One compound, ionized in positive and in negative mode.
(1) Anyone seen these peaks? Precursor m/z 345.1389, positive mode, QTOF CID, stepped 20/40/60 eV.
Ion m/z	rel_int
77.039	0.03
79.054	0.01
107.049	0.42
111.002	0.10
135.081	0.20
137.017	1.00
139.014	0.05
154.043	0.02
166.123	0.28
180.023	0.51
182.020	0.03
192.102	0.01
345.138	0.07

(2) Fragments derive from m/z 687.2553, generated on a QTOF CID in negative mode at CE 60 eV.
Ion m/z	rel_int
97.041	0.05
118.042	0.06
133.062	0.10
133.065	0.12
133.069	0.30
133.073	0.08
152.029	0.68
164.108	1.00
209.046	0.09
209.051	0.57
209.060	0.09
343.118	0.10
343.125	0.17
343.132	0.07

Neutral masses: 344.1316 from 345.1389 as [M+H]+, 344.1313 from 687.2553 as [2M-H]-.
What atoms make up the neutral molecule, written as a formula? C17H20N4O2S
Interpreted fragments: from the [M+H]+ precursor, 180.023 C7H6N3OS+; 166.123 C10H16NO+; 137.017 C6H5N2S+; 135.081 C9H11O+; 107.049 C7H7O+
Write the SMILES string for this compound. CC(Cc1ccc(O)cc1)N(C)C(=O)NCc1cn2ccsc2n1
